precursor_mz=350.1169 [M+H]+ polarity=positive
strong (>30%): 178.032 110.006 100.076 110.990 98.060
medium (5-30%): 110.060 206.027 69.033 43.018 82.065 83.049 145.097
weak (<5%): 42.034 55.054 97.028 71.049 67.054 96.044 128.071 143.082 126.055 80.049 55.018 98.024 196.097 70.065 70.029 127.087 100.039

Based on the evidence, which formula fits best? C16H19N3O4S. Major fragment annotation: 178.032 C9H8NOS+; 100.076 C5H10NO+; 98.060 C5H8NO+. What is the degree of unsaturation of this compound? 9. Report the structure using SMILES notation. C1(O)(C(N)=O)CCN(C(=O)Cc2nc(-c3cccs3)oc2C)CC1. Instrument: Orbitrap ID-X. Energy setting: 60% (normalized).
